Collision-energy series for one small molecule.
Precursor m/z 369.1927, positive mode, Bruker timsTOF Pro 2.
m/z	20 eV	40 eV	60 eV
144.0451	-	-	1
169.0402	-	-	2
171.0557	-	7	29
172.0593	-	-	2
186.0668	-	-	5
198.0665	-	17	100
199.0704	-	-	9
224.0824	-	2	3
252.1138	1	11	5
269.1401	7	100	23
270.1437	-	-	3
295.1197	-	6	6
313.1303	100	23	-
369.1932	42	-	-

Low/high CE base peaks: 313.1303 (C16H17N4O3+) / 198.0665 (C11H8N3O+).
{"adduct": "[M+H]+", "fragments": "313.1303 C16H17N4O3+, 269.1401 C15H17N4O+, 252.1138 C15H14N3O+, 198.0665 C11H8N3O+, 171.0557 C10H7N2O+", "formula": "C20H24N4O3", "smiles": "CC(C)(C)OC(=O)NC1CCN(c2ncnc3c2oc2ccccc23)CC1"}
